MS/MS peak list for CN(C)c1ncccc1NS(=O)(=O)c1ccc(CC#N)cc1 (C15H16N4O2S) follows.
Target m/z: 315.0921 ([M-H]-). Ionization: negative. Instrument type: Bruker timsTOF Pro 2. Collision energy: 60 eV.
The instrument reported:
- 116.051; 100.0 = C8H6N-
- 118.041; 7.3 = C6H4N3-
- 121.065; 7.0
- 136.088; 4.5 = C7H10N3-
- 180.014; 3.2 = C8H6NO2S-
Collision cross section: 174.8
